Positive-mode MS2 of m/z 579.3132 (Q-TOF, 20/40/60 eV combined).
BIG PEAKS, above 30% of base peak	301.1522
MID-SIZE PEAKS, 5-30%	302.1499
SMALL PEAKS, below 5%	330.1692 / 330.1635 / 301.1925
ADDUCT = [2M+Na]+
NEUTRAL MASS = 278.1630
FORMULA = C15H22N2O3
FRAGMENTS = 301.1522 C15H22N2NaO3+
